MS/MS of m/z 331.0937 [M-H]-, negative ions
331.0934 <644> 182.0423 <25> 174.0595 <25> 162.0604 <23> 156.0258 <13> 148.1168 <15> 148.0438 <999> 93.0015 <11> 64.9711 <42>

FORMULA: C14H18F2N2O3S
FRAGMENTS: 148.0438 C5H10NO2S-, 64.9711 HO2S-
RDBE: 6
SMILES: O=C(NCCS(=O)(=O)NCC1CCC1)c1cc(F)cc(F)c1
NAME: N-{2-[(cyclobutylmethyl)sulfamoyl]ethyl}-3,5-difluorobenzamide
INSTRUMENT: Bruker timsTOF Pro 2
COLLISION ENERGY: 20 eV
CCS: 171.9
